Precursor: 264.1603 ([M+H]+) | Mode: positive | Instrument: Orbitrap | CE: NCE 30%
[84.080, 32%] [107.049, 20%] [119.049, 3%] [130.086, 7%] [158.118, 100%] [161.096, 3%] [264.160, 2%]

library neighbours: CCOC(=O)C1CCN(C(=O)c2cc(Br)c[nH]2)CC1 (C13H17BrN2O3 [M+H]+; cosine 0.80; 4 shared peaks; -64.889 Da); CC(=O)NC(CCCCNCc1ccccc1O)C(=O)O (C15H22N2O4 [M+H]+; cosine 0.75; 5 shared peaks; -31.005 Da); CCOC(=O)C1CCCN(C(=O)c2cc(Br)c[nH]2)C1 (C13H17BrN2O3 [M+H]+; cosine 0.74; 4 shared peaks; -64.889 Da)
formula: C15H21NO3
smiles: CCOC(=O)CN1Cc2ccccc2OC(C)(C)C1
